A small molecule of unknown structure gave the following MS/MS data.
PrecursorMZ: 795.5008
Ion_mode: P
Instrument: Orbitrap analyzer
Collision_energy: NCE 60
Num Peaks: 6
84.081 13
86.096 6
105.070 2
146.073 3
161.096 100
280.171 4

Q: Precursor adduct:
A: [M+H]+
Q: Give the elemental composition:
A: C43H66N6O8
Q: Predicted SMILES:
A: C(C)(C)(C)c1ccc(C(=O)NC(Cc2ccccc2)C(=O)NC(C)C(=O)NC(CC(C)C)C(=O)NC(CCCCN(CC)CC)C(=O)NC(CO)C(=O)OC)cc1
